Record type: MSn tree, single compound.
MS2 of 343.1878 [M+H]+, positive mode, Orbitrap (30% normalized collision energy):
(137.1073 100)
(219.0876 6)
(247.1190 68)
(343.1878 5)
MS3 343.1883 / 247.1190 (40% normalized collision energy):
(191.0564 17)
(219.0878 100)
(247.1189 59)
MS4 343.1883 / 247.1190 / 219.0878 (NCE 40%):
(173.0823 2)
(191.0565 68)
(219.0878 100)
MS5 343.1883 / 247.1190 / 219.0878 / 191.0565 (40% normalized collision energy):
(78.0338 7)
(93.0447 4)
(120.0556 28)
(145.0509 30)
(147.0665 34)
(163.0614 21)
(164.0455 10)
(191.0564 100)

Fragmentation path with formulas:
C17H23N6O2+, minus C5H8N2 gives C12H15N4O2+, minus C2H4 gives C10H11N4O2+, minus C2H4 gives C8H7N4O2+
Question: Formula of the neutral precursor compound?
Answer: C17H22N6O2
Question: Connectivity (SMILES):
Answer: CCn1c(NCCCn2nc(C)cc2C)nc2cc(C(=O)O)cnc21
